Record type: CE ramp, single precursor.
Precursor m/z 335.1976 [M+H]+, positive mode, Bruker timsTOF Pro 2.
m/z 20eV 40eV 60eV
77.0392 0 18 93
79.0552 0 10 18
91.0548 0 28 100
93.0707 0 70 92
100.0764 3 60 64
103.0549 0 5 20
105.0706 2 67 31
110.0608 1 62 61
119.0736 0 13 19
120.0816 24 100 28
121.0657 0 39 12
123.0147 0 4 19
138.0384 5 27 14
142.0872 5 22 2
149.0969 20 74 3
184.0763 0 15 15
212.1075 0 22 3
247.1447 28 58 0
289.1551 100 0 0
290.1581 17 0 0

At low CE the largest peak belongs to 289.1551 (C16H21N2O3+); by high CE, 91.0548 (C7H7+) is largest.
Question: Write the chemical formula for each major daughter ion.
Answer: 289.1551 C16H21N2O3+, 247.1447 C14H19N2O2+, 212.1075 C14H14NO+, 184.0763 C12H10NO+, 149.0969 C10H13O+, 142.0872 C7H12NO2+, 121.0657 C8H9O+, 120.0816 C8H10N+
Question: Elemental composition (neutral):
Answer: C18H26N2O4
Question: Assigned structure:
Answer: CCOCc1ccc(CNC(=O)C2(O)CCCN(C(C)=O)C2)cc1
